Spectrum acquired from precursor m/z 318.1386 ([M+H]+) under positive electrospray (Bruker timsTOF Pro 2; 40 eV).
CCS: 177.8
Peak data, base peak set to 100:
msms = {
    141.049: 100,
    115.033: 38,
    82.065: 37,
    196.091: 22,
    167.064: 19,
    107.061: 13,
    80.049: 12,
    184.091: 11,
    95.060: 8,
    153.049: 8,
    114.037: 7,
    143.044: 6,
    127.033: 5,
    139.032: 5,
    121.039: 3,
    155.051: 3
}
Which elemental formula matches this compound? C15H19N5OS. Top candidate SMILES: c1ccc(NC(=O)CN2CCN(c3nc(C)cs3)CC2)cn1.
